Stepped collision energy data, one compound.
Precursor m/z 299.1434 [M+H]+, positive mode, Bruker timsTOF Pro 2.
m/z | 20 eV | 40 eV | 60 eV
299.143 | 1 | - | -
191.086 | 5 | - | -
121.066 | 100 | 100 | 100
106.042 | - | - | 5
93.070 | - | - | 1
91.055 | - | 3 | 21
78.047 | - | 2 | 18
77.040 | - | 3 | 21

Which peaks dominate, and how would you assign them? 121.066 C8H9O+, 91.055 C7H7+, 78.047 C6H6+, 77.040 C6H5+
Molecular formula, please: C14H22N2O3S
Annotation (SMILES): COc1ccc(CNS(=O)(=O)N2CCCC(C)C2)cc1
